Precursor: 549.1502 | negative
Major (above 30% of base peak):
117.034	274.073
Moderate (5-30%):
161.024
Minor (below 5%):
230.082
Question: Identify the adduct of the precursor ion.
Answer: [2M-H]-
Question: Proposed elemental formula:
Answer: C14H13NO5
Question: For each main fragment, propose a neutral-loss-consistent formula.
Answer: 274.073 C14H12NO5-, 117.034 C8H5O-
Question: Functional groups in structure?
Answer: carboxylic acid, amide, benzene ring, morpholine, furan
Question: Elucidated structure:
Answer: O1CCN(C(=O)c2cc3ccccc3o2)C(C(=O)O)C1
Question: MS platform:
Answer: Bruker timsTOF Pro 2
Question: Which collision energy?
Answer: stepped 20/40/60 eV
Question: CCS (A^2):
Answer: 219.1
